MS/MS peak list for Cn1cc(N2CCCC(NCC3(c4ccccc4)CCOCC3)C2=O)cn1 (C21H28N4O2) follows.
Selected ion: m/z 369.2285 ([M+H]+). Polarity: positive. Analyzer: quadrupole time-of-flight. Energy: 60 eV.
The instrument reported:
abundant (> 30 %) at m/z 91.0546 [C7H7+] 150.1029 [C8H12N3+] 129.0700 [C10H9+].
less abundant (5–30 %) at m/z 128.0624 [C10H8+] 108.0560 [C5H6N3+] 115.0547 [C9H7+] 142.0779 [C11H10+] 177.1140 [C9H13N4+] 131.0859 [C10H11+] 117.0701 [C9H9+] 105.0703 [C8H9+] 141.0700 [C11H9+].
